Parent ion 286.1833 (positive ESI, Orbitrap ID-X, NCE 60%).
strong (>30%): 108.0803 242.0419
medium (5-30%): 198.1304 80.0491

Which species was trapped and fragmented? [M+H]+. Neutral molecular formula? C14H27NO3Si. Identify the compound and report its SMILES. C[Si](C)(C)OC1CN2CCCC2(C(=O)OC(C)C)C1.
